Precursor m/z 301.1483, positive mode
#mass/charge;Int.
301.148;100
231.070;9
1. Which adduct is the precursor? [M+H]+
2. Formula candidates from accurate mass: C10H19F3N4O3 (+0.3 ppm), C16H20N4S (+0.5 ppm), C8H24N6O2S2 (+2.7 ppm), C11H24O9 (-3.4 ppm), C15H24O4S (+5.0 ppm); 15 CHNOPSFCl formulas within 5 ppm
3. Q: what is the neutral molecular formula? C16H20N4S
4. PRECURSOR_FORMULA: C16H21N4S+
5. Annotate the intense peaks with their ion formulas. 231.070 C11H11N4S+
6. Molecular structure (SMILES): CC(C)CCSc1nnc(-c2c[nH]c3ccccc23)n1C
7. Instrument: Orbitrap ID-X
8. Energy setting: NCE 20%
